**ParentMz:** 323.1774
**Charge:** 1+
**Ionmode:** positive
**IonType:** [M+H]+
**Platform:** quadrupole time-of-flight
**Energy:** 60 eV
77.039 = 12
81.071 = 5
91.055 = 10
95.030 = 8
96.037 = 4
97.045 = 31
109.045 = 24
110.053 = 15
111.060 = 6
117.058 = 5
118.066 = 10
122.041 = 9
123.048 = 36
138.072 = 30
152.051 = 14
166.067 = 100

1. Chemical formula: C17H23FN2O3
2. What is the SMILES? CN(C)c1ccc(C(=O)NC2(CC(=O)O)CCCCC2)c(F)c1
